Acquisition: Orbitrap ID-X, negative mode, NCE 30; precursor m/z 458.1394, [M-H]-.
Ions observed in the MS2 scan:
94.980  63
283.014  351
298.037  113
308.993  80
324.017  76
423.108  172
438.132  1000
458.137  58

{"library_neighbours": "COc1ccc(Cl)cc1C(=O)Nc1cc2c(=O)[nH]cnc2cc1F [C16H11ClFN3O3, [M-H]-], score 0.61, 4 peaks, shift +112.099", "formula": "C22H23ClFN5O3", "smiles": "COc1cc2ncnc(Nc3cccc(Cl)c3F)c2cc1OC(=O)N1CCN(C)CC1C"}
